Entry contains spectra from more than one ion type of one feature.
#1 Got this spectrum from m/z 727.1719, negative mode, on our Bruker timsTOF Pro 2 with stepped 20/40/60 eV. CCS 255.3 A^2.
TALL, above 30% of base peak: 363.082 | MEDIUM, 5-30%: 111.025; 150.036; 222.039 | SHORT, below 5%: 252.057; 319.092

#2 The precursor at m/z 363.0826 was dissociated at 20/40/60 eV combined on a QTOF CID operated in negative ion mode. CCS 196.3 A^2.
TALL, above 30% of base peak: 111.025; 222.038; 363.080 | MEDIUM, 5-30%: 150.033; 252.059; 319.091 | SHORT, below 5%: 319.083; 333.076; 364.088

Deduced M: 364.0896 from 727.1719 as [2M-H]-; 364.0899 from 363.0826 as [M-H]-.
FORMULA: C17H17FN2O4S
FRAGMENTS: from the [M-H]- precursor, 111.025 C6H4FO-
SMILES: c1(F)ccc(OCc2nc(C)c(C(=O)N3CCC(C(=O)O)C3)s2)cc1
